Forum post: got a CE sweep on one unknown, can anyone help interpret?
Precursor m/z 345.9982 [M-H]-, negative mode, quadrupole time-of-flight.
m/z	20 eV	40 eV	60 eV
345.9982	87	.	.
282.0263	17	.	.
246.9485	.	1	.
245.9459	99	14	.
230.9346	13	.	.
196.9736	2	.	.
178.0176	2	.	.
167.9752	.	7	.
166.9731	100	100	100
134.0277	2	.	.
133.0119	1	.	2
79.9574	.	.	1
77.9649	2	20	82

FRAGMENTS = 282.0263 C12H12NO3S2-; 245.9459 C8H5ClNO2S2-; 230.9346 C8H4ClO2S2-; 166.9731 C8H4ClS-; 77.9649 NO2S-
FORMULA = C13H14ClNO4S2
SMILES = CCCC(NS(=O)(=O)c1sc2ccccc2c1Cl)C(=O)O
NAME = 2-(3-chloro-1-benzothiophene-2-sulfonamido)pentanoic acid
